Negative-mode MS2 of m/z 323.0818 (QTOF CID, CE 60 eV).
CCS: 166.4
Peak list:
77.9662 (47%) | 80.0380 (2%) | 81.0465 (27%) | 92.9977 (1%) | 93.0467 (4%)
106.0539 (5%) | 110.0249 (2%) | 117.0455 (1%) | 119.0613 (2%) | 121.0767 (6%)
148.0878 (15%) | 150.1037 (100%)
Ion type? [M-H]-. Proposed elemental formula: C13H16N4O4S. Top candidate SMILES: NS(=O)(=O)c1cc(C(=O)N2CCCC(c3ccn[nH]3)C2)co1.
